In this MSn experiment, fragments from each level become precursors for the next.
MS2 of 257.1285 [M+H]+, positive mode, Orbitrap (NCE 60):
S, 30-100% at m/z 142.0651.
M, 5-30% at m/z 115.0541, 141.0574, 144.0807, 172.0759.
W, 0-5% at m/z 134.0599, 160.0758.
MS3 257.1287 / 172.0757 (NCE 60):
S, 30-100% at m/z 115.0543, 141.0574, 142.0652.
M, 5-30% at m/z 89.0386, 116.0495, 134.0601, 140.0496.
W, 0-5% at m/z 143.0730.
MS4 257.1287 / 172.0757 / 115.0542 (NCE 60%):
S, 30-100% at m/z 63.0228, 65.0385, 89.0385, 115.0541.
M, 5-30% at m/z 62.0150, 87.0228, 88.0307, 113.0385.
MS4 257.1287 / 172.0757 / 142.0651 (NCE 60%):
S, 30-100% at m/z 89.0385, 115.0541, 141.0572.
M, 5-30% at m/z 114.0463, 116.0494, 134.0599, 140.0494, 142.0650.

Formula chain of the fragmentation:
C15H17N2O2+, minus C4H7NO gives C11H10NO+, minus C2H3NO gives C9H7+
C15H17N2O2+, minus C4H7NO gives C11H10NO+, minus CH2O gives C10H8N+
What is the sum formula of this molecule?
C15H16N2O2
Predicted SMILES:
C(NC(=O)C1CC1)c1c(OC)ccc2cccnc12
